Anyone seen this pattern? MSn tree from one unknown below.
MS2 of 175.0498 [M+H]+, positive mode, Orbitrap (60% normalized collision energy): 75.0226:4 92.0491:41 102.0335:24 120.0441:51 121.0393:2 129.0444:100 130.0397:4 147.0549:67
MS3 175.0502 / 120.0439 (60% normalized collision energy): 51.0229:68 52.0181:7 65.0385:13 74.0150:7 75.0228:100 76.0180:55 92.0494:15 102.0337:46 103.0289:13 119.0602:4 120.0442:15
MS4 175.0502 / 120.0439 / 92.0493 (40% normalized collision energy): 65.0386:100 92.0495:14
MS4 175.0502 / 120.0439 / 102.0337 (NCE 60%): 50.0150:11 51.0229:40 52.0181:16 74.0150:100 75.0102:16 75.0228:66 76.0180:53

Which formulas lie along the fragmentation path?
C9H7N2O2+, minus C2HNO gives C7H6NO+, minus CO gives C6H6N+
C9H7N2O2+, minus C2HNO gives C7H6NO+, minus H2O gives C7H4N+
Best-fit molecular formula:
C9H6N2O2
Molecular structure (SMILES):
O=C(O)c1ccc2cccnc2n1
